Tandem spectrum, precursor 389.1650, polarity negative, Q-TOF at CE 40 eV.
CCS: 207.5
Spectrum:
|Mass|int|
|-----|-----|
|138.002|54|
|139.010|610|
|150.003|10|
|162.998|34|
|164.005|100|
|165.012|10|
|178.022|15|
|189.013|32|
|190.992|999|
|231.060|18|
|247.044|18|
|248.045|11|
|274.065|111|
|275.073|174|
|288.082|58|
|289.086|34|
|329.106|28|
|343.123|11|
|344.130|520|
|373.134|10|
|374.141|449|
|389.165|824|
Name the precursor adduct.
[M-H]-
Which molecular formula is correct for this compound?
C19H26N4O3S
Which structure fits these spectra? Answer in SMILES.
COc1cccc2sc(NC(=O)N3CCC(CN4CCOCC4)CC3)nc12
Exam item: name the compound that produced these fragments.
N-(4-methoxy-1,3-benzothiazol-2-yl)-4-[(morpholin-4-yl)methyl]piperidine-1-carboxamide
